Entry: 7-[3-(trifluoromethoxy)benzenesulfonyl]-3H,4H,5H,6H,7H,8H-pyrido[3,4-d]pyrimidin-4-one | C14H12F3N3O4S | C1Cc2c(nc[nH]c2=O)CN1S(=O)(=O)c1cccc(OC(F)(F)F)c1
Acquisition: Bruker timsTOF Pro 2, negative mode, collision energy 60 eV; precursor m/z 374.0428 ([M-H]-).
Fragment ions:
# High, > 30 %
84.9911
# Mid, 5–30 %
121.0402; 90.0353; 148.0514
# Low, ≤ 5 %
239.9954; 224.9844; 105.0454; 146.0362
Collision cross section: 172.7
